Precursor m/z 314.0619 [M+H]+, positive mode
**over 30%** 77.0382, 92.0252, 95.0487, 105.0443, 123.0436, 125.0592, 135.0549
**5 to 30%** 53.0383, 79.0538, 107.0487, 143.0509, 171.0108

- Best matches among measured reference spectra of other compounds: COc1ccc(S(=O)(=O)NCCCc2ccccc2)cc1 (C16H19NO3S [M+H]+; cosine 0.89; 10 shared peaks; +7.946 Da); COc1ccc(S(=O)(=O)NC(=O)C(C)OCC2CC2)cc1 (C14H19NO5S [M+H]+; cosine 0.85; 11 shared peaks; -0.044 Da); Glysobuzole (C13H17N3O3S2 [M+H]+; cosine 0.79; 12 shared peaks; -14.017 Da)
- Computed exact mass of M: 313.0555
- Candidate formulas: C15H11F4NS (-0.7 ppm), C20H8FNO2 (+2.3 ppm), C12H15N3O3S2 (-2.7 ppm), C12H12F5NOS (-4.3 ppm), C11H15Cl2F2N3O (-4.5 ppm); 32 CHNOPSFCl formulas within 5 ppm
- What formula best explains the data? C12H15N3O3S2
- Informative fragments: 77.0382 = phenyl
- Deduced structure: COc1ccc(S(=O)(=O)Nc2nnc(C(C)C)s2)cc1
- What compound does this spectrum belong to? N-(5-isopropyl-1,3,4-thiadiazol-2-yl)-4-methoxybenzenesulfonamide
- Instrument: Orbitrap ID-X
- Collision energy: NCE 60
